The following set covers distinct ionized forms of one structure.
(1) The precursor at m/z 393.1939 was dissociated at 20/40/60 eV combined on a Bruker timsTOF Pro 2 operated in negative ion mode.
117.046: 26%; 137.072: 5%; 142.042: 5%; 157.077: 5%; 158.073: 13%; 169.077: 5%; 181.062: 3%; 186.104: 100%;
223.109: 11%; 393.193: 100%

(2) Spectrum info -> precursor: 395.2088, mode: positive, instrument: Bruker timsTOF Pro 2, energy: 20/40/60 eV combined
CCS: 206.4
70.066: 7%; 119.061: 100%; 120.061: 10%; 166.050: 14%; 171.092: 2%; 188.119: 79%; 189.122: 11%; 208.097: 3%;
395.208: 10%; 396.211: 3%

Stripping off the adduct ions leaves 394.2012 from 393.1939 as [M-H]-; 394.2015 from 395.2088 as [M+H]+.
Write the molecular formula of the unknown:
C22H26N4O3
Fragment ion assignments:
from the [M-H]- precursor, 223.109 C11H15N2O3-, 186.104 C11H12N3-, 158.073 C9H8N3-, 142.042 C8H4N3-, 117.046 C7H5N2-
Deduced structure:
Cc1[nH]c(C(=O)N2CCCC2c2nc3ccccc3[nH]2)c(C)c1C(=O)OC(C)C
